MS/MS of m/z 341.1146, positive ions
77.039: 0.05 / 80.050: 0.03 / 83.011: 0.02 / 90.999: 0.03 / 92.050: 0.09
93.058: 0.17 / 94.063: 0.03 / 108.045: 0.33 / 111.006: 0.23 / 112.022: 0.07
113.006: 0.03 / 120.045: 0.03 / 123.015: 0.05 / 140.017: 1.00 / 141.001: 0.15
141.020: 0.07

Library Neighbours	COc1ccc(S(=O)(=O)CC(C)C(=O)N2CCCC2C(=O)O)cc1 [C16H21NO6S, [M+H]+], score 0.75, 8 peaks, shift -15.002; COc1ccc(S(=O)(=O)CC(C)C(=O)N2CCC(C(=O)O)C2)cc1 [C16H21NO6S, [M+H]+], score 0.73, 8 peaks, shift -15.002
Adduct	[M+NH4]+
Candidate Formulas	C19H9N5O (+0.2 ppm), C12H19Cl2N3O3 (+1.3 ppm), C13H16F3NO3S (+1.5 ppm), C9H19ClFNO8 (+7.6 ppm), C8H14F5N5OS (-9.7 ppm); 67 CHNOPSFCl formulas within 10 ppm
Formula	C13H16F3NO3S
Precursor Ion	C13H20F3N2O3S+
Fragments	140.017 C6H6NOS+, 111.006 C3H2F3O+, 93.058 C6H7N+
Smiles	CC(C)(C)S(=O)(=O)c1ccc(NC(=O)CC(F)(F)F)cc1
Instrument	Bruker timsTOF Pro 2
Collision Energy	60 eV
Ccs	252.4
